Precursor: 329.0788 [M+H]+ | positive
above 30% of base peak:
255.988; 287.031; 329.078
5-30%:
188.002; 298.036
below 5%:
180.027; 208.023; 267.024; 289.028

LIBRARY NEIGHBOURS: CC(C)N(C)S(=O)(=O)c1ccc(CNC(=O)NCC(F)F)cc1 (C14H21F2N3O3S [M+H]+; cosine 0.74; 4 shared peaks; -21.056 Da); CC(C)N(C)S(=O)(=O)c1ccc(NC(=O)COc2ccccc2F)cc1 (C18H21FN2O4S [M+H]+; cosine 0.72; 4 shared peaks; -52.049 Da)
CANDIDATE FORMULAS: C14H17FN2O2S2 (-0.1 ppm), C19H11F3O2 (+1.2 ppm), C11H15F3N2O4S (+3.2 ppm), C17H16N2OS2 (+3.4 ppm), C11H21O7PS (-9.3 ppm); 94 CHNOPSFCl formulas within 10 ppm
FORMULA: C11H15F3N2O4S
PRECURSOR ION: C11H16F3N2O4S+
SMILES: CCCN(CC(F)(F)F)C(=O)c1ccc(S(=O)(=O)NC)o1
INSTRUMENT: Bruker timsTOF Pro 2
COLLISION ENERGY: 20 eV
CCS: 168.6
